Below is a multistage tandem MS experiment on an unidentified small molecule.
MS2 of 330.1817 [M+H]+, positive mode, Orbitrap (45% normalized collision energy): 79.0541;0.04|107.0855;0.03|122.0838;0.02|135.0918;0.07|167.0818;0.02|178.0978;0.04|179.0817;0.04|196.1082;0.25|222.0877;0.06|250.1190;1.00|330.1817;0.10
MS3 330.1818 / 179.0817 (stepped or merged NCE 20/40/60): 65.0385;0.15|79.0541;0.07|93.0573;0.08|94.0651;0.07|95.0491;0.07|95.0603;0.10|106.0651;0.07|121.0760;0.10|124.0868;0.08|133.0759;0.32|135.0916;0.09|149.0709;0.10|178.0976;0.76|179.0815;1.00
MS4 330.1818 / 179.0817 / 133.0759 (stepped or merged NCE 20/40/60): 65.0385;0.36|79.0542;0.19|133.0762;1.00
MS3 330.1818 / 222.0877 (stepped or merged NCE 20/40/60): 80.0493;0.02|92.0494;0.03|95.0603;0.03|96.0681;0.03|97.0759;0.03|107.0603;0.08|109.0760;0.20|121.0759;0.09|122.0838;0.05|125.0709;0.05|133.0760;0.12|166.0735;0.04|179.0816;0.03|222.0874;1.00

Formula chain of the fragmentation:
C18H24N3O3+, minus C9H13NO gives C9H11N2O2+, minus CH2O2 gives C8H9N2+
C18H24N3O3+, minus C8H12 gives C10H12N3O3+
Question: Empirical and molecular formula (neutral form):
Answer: C18H23N3O3
Question: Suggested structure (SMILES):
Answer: Cn1cncc1C1CN(C(=O)C2CC3C=CC2CC3)CC1C(=O)O
